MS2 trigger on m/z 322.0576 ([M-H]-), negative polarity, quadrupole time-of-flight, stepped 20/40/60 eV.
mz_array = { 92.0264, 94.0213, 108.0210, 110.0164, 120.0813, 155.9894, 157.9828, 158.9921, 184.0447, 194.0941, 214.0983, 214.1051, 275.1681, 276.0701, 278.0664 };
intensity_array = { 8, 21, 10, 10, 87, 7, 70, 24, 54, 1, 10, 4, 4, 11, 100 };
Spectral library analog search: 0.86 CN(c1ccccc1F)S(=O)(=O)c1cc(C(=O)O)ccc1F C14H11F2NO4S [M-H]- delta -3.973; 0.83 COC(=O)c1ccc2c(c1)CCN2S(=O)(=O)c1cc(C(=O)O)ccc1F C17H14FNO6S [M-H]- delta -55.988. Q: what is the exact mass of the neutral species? 323.0628. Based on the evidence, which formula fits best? C15H14FNO4S. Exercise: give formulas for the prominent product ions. 278.0664 C14H13FNO2S-, 158.9921 C6H4FO2S-, 120.0813 C8H10N-, 94.0213 C6H3F-, 92.0264 C6H4O-. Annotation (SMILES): Cc1ccc(N(C)S(=O)(=O)c2ccc(F)c(C(=O)O)c2)cc1.
